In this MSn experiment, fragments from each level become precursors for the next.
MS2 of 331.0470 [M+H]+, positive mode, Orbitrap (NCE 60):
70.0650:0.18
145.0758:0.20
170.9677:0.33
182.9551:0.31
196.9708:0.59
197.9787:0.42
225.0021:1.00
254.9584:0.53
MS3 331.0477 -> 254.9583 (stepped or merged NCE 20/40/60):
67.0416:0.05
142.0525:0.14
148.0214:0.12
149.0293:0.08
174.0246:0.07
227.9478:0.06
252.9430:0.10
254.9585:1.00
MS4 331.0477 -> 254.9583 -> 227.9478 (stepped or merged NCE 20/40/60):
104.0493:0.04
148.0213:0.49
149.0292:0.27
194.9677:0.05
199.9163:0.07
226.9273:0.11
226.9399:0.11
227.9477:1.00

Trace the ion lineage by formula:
C13H20BrN2OS+ -(C4H12O)-> C9H8BrN2S+ -(CHN)-> C8H7BrNS+
1. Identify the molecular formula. C13H19BrN2OS
2. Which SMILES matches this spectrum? CC(C)(C)[S+]([O-])N1CCCC1c1cncc(Br)c1
